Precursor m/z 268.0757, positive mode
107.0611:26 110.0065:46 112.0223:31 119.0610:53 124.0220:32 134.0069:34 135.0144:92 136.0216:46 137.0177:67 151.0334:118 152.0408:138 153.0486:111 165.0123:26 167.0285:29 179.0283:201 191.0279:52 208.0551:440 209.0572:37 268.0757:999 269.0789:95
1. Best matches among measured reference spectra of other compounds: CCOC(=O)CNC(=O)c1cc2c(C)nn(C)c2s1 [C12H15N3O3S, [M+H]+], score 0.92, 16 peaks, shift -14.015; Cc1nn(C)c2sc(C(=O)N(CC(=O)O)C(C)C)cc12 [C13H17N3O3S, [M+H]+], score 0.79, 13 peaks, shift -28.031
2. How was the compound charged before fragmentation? [M+H]+
3. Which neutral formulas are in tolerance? C11H11ClFN5 (-1.0 ppm), C11H13N3O3S (+2.5 ppm), C9H18NO4PS (-3.7 ppm), C9H10FN7S (-6.8 ppm); 28 CHNOPSFCl formulas within 10 ppm
4. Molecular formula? C11H13N3O3S
5. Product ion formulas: 208.0551 C9H10N3OS+; 191.0279 C9H7N2OS+; 179.0283 C8H7N2OS+; 153.0486 C7H9N2S+; 152.0408 C7H8N2S+; 151.0334 C7H7N2S+; 137.0177 C6H5N2S+; 135.0144 C7H5NS+
6. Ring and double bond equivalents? 7
7. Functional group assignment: ester; amide; methoxy; thiophene; pyrazole
8. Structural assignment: COC(=O)CNC(=O)c1cc2c(C)nn(C)c2s1
9. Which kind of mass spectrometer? Bruker timsTOF Pro 2
10. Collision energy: stepped 20/40/60 eV
11. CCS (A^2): 162.6
